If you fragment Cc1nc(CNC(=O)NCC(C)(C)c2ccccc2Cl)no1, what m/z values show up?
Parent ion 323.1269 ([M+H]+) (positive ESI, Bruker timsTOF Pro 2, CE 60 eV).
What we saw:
89.039  8 | 90.046  4 | 99.001  9 | 104.058  3 | 111.000  15 | 125.016  100 | 138.996  11.
